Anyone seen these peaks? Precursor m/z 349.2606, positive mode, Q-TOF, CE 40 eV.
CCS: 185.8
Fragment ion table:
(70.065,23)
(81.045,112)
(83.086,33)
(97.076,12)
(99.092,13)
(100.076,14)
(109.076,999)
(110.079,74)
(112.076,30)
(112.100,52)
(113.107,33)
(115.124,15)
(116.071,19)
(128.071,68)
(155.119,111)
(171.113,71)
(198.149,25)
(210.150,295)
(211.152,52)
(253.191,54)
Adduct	[M+H]+
Formula	C19H32N4O2
Smiles	CCn1ccnc1CN1CCCN(C(=O)COC2CCCCC2)CC1
